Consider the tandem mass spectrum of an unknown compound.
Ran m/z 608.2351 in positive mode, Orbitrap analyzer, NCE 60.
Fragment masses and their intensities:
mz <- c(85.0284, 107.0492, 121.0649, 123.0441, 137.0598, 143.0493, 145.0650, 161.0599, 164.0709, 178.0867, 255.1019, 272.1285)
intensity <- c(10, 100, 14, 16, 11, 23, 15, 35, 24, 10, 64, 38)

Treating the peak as [M+H]+ leaves a neutral of 608.2351 - 1.0073 = 607.2278 Da.
Accurate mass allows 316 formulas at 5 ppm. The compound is C29H37NO13 (+2.2 ppm, 12 rings plus double bonds).
Interpreting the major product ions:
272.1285 C16H18NO3+, loss of C13H20O10
255.1019 C16H15O3+, loss of C13H23NO10
164.0709 C9H10NO2+, loss of C20H28O11
161.0599 C10H9O2+, loss of C19H29NO11
143.0493 C10H7O+, loss of C19H31NO12
123.0441 C7H7O2+, loss of C22H31NO11
107.0492 C7H7O+, loss of C22H31NO12; hydroxybenzyl
Bond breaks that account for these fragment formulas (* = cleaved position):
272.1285 *Oc1c(O)ccc2c1C(Cc1ccc(O)cc1)N(*)CC2
107.0492 *Cc1ccc(O)cc1
Name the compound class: Organoheterocyclic compounds > Isoquinolines and derivatives > Benzylisoquinolines
Note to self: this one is CC(=O)N1CCc2ccc(O)c(OC3OC(COC4OCC(O)(CO)C4O)C(O)C(O)C3O)c2C1Cc1ccc(O)cc1, C29H37NO13.
Note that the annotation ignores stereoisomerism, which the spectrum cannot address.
